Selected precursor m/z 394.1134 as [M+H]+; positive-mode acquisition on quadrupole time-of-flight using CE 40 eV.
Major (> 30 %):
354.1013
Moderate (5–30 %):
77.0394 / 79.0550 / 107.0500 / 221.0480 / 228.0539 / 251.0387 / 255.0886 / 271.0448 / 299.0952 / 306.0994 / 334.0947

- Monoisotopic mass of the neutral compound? 393.1049
- Write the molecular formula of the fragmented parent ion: C17H15F3N5O3+
- Identify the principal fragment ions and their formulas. 354.1013 C17H13FN5O3+, 334.0947 C17H12N5O3+, 271.0448 C10H6F3N4O2+
- Fragment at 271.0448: C10H6F3N4O2+
- Which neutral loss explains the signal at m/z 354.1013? F2H2
- Based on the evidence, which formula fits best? C17H14F3N5O3
- Rings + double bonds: 12
- What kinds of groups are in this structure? amide; phenol; methoxy; benzene ring; pyrazole; trifluoromethyl
- Please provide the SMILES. COc1ccc(-n2ncc(C(=O)Nc3ccc(O)c(C)c3)c2C(F)(F)F)nn1
